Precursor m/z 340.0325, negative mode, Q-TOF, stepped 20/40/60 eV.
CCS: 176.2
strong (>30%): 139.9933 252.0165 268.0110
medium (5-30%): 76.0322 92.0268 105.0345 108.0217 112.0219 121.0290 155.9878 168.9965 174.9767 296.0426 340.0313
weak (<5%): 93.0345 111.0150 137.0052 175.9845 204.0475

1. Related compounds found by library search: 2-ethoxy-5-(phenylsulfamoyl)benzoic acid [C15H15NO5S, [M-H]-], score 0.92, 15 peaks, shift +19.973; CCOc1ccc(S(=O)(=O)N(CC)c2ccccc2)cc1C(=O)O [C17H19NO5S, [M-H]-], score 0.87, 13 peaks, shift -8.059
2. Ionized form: [M-H]-
3. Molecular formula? C14H15NO5S2
4. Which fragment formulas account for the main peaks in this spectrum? 296.0426 C13H14NO3S2-, 268.0110 C11H10NO3S2-, 252.0165 C11H10NO2S2-, 168.9965 C7H5O3S-, 139.9933 C6H4O2S-, 121.0290 C7H5O2-, 112.0219 C5H6NS-, 108.0217 C6H4O2-
5. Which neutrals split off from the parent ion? CO2 (carbon dioxide) to 296.0426
6. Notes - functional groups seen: carboxylic acid, sulfonamide, benzene ring, thiophene
7. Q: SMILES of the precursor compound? c1cc(OCC)c(C(=O)O)cc1S(=O)(=O)Nc1cscc1C
8. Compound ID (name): 2-ethoxy-5-[(4-methylthiophen-3-yl)sulfamoyl]benzoic acid
